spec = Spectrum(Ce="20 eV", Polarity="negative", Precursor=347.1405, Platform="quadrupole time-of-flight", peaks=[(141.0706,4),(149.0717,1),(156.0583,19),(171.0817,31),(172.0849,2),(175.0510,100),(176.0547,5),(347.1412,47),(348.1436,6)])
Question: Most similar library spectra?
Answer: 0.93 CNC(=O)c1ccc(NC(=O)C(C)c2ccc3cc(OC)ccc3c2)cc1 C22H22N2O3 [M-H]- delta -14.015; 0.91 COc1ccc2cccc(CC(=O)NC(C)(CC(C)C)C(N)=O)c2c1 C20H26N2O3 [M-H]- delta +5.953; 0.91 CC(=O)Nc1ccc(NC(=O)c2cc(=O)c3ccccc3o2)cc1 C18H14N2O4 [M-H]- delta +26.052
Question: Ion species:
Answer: [M-H]-
Question: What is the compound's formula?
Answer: C21H20N2O3
Question: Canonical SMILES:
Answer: Cc1cc(NC(=O)Cc2cccc3ccc(OC)cc23)ccc1C(N)=O
